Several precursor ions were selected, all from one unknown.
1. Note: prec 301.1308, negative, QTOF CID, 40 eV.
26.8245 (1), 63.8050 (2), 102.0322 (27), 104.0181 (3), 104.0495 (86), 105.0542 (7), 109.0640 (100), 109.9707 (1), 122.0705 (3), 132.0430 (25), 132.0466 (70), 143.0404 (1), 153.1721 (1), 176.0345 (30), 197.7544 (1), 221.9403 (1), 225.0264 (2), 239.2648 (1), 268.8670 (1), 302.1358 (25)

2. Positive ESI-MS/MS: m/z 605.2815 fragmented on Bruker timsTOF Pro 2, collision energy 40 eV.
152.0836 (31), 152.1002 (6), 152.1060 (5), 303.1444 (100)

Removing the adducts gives 302.1381 from 301.1308 as [M-H]-, 302.1371 from 605.2815 as [2M+H]+.
1. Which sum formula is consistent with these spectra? C15H18N4O3
2. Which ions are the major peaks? from the [2M+H]+ precursor, 303.1444 C15H19N4O3+, 152.0836 C7H10N3O+
3. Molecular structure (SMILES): c1(CNC(=O)Nc2c(C)nn(C)c2C)cccc(C(=O)O)c1
